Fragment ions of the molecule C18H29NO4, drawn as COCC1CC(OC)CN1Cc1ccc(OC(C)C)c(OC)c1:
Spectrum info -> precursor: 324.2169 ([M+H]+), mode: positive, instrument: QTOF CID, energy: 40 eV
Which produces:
94.0416:3 "C6H6O+"
122.0367:8 "C7H6O2+"
137.0601:100 "C8H9O2+"
CCS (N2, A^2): 181.4
